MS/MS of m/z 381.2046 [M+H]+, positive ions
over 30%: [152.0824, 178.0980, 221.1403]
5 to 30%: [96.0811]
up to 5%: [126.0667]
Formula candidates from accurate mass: C17H30F6S (+0.2 ppm), C20H24N6O2 (+3.3 ppm), C17H28N6O2S (-5.6 ppm); 64 CHNOPSFCl formulas within 10 ppm. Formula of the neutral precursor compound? C20H24N6O2. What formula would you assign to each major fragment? 221.1403 C11H17N4O+; 178.0980 C9H12N3O+; 152.0824 C7H10N3O+; 126.0667 C5H8N3O+; 96.0811 C6H10N+. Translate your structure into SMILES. CC(c1nc(-c2ccccc2C)no1)N1CCN(c2nccc(OC)n2)CC1. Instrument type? Bruker timsTOF Pro 2. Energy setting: 40 eV. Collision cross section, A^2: 185.9.
